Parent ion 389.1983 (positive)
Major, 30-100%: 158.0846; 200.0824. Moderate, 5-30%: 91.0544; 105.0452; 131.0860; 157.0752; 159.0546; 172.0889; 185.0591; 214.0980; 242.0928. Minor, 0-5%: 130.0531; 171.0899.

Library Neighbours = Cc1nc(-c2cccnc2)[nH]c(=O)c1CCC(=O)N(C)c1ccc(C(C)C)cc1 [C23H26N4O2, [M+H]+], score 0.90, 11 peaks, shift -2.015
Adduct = [M+H]+
Formula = C23H24N4O2
Precursor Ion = C23H25N4O2+
Fragments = 242.0928 C13H12N3O2+; 214.0980 C12H12N3O+; 200.0824 C11H10N3O+
Diagnostic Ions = 91.0544 = benzyl/tropylium
Groups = amide; benzene ring; pyridine; pyrimidine
Smiles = Cc1nc(-c2cccnc2)[nH]c(=O)c1CCC(=O)NC1(C)Cc2ccccc2C1
Instrument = Bruker timsTOF Pro 2
Collision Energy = 60 eV
Ccs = 207.2
